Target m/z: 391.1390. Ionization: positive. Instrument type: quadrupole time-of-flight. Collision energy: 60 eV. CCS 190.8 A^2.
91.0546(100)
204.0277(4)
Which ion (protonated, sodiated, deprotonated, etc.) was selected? [M+H]+. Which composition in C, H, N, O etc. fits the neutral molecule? C19H17F3N4O2. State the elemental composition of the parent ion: C19H18F3N4O2+. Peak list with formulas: 204.0277 C8H5F3NO2+, 91.0546 C7H7+. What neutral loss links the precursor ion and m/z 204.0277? C11H13N3. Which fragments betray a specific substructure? 91.0546 = benzyl/tropylium. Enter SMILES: O=C(NCc1cnn(Cc2ccccc2)c1)c1cccnc1OCC(F)(F)F.
